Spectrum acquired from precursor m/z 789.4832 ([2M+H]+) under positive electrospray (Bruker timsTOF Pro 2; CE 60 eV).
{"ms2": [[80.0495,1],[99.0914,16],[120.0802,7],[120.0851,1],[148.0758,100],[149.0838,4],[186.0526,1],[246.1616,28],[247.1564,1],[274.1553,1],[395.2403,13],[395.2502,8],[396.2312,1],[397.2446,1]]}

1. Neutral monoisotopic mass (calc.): 394.2369
2. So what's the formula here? C23H30N4O2
3. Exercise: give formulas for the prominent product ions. 246.1616 C14H20N3O+; 148.0758 C9H10NO+; 120.0802 C8H10N+; 99.0914 C5H11N2+
4. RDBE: 11
5. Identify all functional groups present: amide, tertiary amine, aniline nitrogen, benzene ring, piperazine
6. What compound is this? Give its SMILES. Cc1cccc(C)c1NC(=O)CN1CCN(C(=O)c2cccc(N(C)C)c2)CC1
